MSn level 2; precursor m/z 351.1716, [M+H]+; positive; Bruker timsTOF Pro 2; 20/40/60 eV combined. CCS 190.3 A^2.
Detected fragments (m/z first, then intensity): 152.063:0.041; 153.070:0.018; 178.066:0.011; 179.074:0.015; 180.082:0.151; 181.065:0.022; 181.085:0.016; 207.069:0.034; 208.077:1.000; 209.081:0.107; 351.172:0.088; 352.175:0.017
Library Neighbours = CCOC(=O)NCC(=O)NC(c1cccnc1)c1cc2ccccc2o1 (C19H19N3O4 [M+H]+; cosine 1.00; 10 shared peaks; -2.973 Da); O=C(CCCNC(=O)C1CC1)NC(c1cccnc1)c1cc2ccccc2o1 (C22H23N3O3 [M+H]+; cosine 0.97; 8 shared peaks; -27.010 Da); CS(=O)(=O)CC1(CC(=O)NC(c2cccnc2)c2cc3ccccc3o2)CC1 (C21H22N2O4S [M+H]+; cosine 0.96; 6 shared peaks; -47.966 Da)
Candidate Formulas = C13H26F4N2O2S (-2.3 ppm), C21H22N2O3 (+3.7 ppm), C15H27ClN2O5 (+9.9 ppm); 55 CHNOPSFCl formulas within 10 ppm
Formula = C21H22N2O3
Fragments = 208.077 C14H10NO+; 207.069 C14H9NO+; 180.082 C13H10N+
Smiles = CCOC1CC(C(=O)NC(c2cccnc2)c2cc3ccccc3o2)C1
